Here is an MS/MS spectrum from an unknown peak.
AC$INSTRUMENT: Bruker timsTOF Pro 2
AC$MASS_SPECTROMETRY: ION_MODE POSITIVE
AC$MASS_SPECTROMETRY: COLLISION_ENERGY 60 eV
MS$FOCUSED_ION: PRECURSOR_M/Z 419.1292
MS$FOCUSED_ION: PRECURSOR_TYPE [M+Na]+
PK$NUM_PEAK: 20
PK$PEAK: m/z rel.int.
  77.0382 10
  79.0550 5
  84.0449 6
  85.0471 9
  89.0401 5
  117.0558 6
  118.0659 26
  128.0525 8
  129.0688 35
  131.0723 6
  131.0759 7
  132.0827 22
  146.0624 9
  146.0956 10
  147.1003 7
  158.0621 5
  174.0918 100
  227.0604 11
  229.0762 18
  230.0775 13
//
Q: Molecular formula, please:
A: C21H18F2N4O2
Q: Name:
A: 1-(2,6-difluorophenyl)-N-[1-(2-oxo-1,2,3,4-tetrahydroquinolin-6-yl)ethyl]-1H-pyrazole-3-carboxamide
Q: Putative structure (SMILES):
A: CC(NC(=O)c1ccn(-c2c(F)cccc2F)n1)c1ccc2c(c1)CCC(=O)N2
